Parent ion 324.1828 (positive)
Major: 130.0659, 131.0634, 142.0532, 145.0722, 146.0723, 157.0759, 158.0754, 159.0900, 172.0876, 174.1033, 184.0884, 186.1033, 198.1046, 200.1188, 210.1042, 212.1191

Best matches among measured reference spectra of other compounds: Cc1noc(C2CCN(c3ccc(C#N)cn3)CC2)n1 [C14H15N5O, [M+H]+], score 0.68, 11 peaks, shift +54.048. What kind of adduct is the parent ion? [M+H]+. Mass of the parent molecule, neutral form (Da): 323.1746. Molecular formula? C18H21N5O. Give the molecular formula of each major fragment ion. 212.1191 C13H14N3+, 200.1188 C12H14N3+, 186.1033 C11H12N3+, 172.0876 C10H10N3+, 157.0759 C10H9N2+. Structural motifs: nitrile, pyridine, piperidine. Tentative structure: N#Cc1cc2c(nc1N1CCCC(c3nc(C)no3)C1)CCCC2. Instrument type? Bruker timsTOF Pro 2. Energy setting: 60 eV. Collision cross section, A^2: 176.1.
